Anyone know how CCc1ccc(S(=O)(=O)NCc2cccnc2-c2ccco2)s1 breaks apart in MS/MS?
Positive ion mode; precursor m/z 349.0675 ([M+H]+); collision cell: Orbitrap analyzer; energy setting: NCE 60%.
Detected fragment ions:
173.0710|3; 158.0600|14; 157.0760|20; 146.0599|2; 145.0759|32; 130.0649|100; 128.0493|3; 118.0649|6; 103.0539|9; 99.0259|3
